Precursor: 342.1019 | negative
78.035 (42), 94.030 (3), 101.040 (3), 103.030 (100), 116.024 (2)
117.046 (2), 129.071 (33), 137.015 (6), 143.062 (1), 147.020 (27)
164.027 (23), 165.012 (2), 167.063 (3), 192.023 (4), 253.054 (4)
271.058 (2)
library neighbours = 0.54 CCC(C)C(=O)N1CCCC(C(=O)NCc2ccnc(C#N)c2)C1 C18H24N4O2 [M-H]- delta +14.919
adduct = [M-H]-
neutral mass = 343.1088
candidate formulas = C15H21NO6S (+0.6 ppm), C18H18ClN3O2 (+1.2 ppm), C10H22ClN5O4S (+3.1 ppm); 66 CHNOPSFCl formulas within 10 ppm
formula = C18H18ClN3O2
precursor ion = C18H17ClN3O2-
fragments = 164.027 C9H7ClN-; 147.020 C7H3N2O2-; 129.071 C10H9-; 103.030 C6H3N2-; 78.035 C5H4N-
smiles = NC(=O)c1ncccc1C(=O)NCC1(c2ccc(Cl)cc2)CCC1
instrument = Bruker timsTOF Pro 2
collision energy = 60 eV
ccs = 183.2
